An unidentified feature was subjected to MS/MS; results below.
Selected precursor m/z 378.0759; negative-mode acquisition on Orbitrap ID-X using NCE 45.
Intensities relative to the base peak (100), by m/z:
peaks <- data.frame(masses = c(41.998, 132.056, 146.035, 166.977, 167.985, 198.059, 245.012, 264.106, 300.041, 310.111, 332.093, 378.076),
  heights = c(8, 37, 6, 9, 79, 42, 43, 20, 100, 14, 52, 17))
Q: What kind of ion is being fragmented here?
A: [M-H]-
Q: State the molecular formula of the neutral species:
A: C19H14ClN5O2
Q: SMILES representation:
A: Cc1[nH]nc2ncc(C(=O)Nc3ccc(Oc4ccncc4)c(Cl)c3)cc12
Q: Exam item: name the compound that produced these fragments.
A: N-[3-chloro-4-(pyridin-4-yloxy)phenyl]-3-methyl-2H-pyrazolo[3,4-b]pyridine-5-carboxamide
